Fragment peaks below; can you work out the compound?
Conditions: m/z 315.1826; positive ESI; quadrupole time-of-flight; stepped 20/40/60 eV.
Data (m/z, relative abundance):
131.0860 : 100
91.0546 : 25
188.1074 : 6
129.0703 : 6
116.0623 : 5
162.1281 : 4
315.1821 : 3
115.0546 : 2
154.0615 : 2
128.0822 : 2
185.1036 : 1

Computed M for [M+H]+: 315.1826 - 1.0073 = 314.1753
Q: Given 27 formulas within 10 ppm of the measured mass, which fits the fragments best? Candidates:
C14H23FN4O3 -0.3 ppm, 91%
C17H22N4O2 +3.3 ppm, 100%
C12H20F2N8 -8.2 ppm, 93%
C10H19FN10O +8.2 ppm, 98%
C22H22N2 -9.5 ppm, 93%
With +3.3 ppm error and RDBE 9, C17H22N4O2 fits the fragments better than the alternatives.
Peak-by-peak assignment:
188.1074 C12H14NO+, loss of C5H9N3O
131.0860 C10H11+, loss of C7H12N4O2
129.0703 C10H9+, loss of C7H14N4O2
116.0623 C9H8+, loss of C8H15N4O2
91.0546 C7H7+, loss of C10H16N4O2; benzyl/tropylium
Fragment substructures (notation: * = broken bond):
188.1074 *C(=O)N(C)C1CCc2ccccc2C1
131.0860 *C1CCc2ccccc2C1
129.0703 *C1CCc2ccccc2C1
116.0623 *CCc1ccccc1C*
Pretty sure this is Cc1noc(CCNC(=O)N(C)C2CCc3ccccc3C2)n1 - formula checks out as C17H22N4O2.
